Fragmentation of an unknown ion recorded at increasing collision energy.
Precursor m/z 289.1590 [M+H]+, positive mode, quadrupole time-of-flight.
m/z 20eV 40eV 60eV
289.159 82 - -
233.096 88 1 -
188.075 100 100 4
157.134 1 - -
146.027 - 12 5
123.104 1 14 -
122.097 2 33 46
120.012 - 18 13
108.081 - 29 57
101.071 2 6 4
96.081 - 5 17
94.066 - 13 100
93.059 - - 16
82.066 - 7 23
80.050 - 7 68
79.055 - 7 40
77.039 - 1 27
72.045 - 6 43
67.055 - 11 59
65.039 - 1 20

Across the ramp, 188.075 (C8H14NO2S+) is the base peak at the low end and 94.066 (C6H8N+) at the high end.
{"fragments": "233.096 C9H17N2O3S+, 188.075 C8H14NO2S+, 146.027 C5H8NO2S+, 123.104 C8H13N+, 122.097 C8H12N+, 120.012 C3H6NO2S+, 108.081 C7H10N+, 96.081 C6H10N+", "formula": "C13H24N2O3S", "smiles": "C1(C2CC2)CS(=O)(=O)CCN1CC(=O)NC(C)(C)C", "name": "N-tert-butyl-2-(3-cyclopropyl-1,1-dioxo-1lambda6-thiomorpholin-4-yl)acetamide"}
